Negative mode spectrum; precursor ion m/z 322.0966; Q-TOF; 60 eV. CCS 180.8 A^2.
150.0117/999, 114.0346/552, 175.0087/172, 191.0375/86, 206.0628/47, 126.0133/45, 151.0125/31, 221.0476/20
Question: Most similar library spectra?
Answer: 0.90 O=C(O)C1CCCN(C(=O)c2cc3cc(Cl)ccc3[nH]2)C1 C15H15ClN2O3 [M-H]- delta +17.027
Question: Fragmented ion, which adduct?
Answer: [M-H]-
Question: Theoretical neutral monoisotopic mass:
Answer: 323.1037
Question: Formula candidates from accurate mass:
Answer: C7H20Cl2FN7O2 (-0.2 ppm), C15H18ClN3O3 (+0.6 ppm), C10H15F2N5O5 (-0.8 ppm); 54 CHNOPSFCl formulas within 10 ppm
Question: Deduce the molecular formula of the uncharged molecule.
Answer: C15H18ClN3O3
Question: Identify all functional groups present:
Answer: amide; alcohol; benzene ring; pyrazole; aryl chloride
Question: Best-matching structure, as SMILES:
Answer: Cc1nn(-c2ccc(Cl)cc2)cc1C(=O)NC(C)(CO)CO
Question: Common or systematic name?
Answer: 1-(4-chlorophenyl)-N-(1,3-dihydroxy-2-methylpropan-2-yl)-3-methyl-1H-pyrazole-4-carboxamide
